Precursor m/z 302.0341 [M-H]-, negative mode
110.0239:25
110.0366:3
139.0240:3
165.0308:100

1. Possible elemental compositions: C11H13NO7S (+0.3 ppm), C14H10ClN3O3 (+1.0 ppm), C10H11FN3O5P (-2.2 ppm), C10H14ClF3NO2P (+3.6 ppm); 59 CHNOPSFCl formulas within 10 ppm
2. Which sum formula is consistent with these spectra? C14H10ClN3O3
3. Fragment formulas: 110.0366 C4H4N3O-, 110.0239 C5H4NO2-
4. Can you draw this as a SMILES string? O=C(NCc1nc(-c2ccc(Cl)cc2)no1)c1ccco1
5. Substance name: N-{[3-(4-chlorophenyl)-1,2,4-oxadiazol-5-yl]methyl}furan-2-carboxamide
6. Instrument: Bruker timsTOF Pro 2
7. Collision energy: 20 eV
8. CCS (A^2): 175.2
